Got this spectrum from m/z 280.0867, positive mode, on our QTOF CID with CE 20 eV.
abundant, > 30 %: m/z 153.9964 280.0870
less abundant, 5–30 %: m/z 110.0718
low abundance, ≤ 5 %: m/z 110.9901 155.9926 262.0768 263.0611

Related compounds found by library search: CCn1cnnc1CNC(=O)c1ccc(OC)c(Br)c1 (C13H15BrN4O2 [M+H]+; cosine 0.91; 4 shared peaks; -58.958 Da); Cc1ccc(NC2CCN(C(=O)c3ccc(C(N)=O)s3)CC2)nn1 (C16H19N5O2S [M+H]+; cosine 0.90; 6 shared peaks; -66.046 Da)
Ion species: [M+H]+
Determine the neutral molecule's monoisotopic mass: 279.0790
What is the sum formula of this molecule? C11H13N5O2S
Exercise: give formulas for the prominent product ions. 263.0611 C11H11N4O2S+, 262.0768 C11H12N5OS+, 153.9964 C6H4NO2S+, 110.0718 C5H8N3+
What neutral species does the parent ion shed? H3N (ammonia) to 263.0611; H2O (water) to 262.0768
Resolved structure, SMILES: c1(C(=O)NCc2ncnn2CC)ccc(C(N)=O)s1
Identify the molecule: N2-[(1-ethyl-1H-1,2,4-triazol-5-yl)methyl]thiophene-2,5-dicarboxamide
